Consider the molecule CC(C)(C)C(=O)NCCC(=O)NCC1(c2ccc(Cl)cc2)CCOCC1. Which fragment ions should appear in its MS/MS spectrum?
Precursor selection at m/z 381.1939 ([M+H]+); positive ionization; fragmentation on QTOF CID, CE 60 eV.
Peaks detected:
125.016 [100] [C7H6Cl+]  163.032 [25] [C10H8Cl+]  128.063 [20] [C10H8+]  127.055 [15] [C10H7+]  102.092 [10] [C5H12NO+]
141.071 [8] [C11H9+]  165.047 [7] [C10H10Cl+]  129.071 [7] [C10H9+]  130.078 [7] [C10H10+]  149.017 [6] [C9H6Cl+]
114.092 [5] [C6H12NO+]  151.031 [4] [C9H8Cl+]  179.063 [4] [C11H12Cl+]  85.066 [4] [C5H9O+]  191.063 [4] [C12H12Cl+]
144.095 [3] [C11H12+]  162.023 [3] [C10H7Cl+]  139.032 [3] [C8H8Cl+]  155.086 [3] [C12H11+]
